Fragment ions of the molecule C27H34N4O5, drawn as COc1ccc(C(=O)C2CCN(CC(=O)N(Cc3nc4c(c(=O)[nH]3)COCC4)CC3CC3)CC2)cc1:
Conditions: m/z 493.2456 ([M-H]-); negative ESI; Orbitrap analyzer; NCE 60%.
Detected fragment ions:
	204.114 = 100% <C11H14N3O->
	234.124 = 23% <C12H16N3O2->
